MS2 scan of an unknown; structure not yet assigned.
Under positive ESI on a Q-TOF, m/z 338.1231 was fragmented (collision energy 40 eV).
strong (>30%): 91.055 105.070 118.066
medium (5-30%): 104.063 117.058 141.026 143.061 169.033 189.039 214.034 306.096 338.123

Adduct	[M+H]+
Neutral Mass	337.1150
Precursor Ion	C15H15F3N5O+
Neutral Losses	CH4O (methanol) to 306.096
Diagnostic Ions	91.055 = benzyl/tropylium
Formula	C15H14F3N5O
Groups	methoxy; aniline nitrogen; benzene ring; trifluoromethyl
Smiles	C(Nc1ccc2nnc(C(F)(F)F)n2n1)c1ccccc1COC
